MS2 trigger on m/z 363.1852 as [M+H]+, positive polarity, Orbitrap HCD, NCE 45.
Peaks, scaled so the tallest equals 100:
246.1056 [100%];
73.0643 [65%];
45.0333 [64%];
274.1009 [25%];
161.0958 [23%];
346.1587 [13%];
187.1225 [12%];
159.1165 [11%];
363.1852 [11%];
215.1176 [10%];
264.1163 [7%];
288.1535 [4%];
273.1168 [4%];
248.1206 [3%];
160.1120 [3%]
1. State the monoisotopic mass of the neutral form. 362.1776
2. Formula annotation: C18H26N4O2S
3. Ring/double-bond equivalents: 8
4. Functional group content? amide, methoxy, thioether, benzene ring
5. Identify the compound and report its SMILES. c1cc(C(C)(C)C)ccc1-c1nnc(SCC(N)=O)n1CCCOC
